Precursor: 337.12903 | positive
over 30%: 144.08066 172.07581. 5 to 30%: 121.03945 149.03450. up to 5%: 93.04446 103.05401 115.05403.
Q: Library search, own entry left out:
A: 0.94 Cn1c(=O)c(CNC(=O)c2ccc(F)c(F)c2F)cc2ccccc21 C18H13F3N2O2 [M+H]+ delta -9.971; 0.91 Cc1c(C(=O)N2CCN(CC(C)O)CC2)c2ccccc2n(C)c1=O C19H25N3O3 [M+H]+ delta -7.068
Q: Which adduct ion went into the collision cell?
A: [M+H]+
Q: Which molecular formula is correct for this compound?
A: C18H16N4O3
Q: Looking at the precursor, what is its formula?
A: C18H17N4O3+
Q: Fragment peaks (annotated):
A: 172.07581 C11H10NO+; 149.03450 C7H5N2O2+; 144.08066 C10H10N+
Q: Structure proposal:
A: O=c1c(CNC(=O)c2cccnc2C(N)=O)cc2ccccc2n1C
Q: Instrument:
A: Orbitrap ID-X
Q: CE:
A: 60% (normalized)
